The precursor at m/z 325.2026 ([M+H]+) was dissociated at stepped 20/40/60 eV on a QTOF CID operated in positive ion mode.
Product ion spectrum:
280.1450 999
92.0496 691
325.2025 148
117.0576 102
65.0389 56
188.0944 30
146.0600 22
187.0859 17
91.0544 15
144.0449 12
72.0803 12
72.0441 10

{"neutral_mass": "324.1950", "precursor_ion": "C19H25N4O+", "formula": "C19H24N4O", "groups": "amide; tertiary amine; pyridine", "name": "N-[2-(dimethylamino)ethyl]-2-(pyridin-3-yl)-N-[(pyridin-3-yl)methyl]cyclopropane-1-carboxamide", "smiles": "CN(C)CCN(Cc1cccnc1)C(=O)C1CC1c1cccnc1"}
